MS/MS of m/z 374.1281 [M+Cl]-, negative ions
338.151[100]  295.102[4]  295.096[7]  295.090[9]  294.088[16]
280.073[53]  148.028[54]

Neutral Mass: 339.1583
Candidate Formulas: C10H23FN7O3P (+0.9 ppm), C19H21N3O3 (+1.2 ppm), C14H21F4N3O2 (+5.0 ppm), C14H30ClN3S2 (+5.1 ppm), C13H26ClN3O5 (+7.7 ppm); 45 CHNOPSFCl formulas within 10 ppm
Formula: C19H21N3O3
Precursor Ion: C19H21ClN3O3-
Fragments: 338.151 C19H20N3O3-; 295.096 C16H13N3O3-; 294.088 C16H12N3O3-; 280.073 C15H10N3O3-
Neutral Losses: ClH (hydrogen chloride) to 338.151
Smiles: CCN(c1ccc(C(=O)Nc2ccc3oc(=O)[nH]c3c2)cc1)C(C)C
Instrument: Bruker timsTOF Pro 2
Collision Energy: 40 eV
Ccs: 273.3
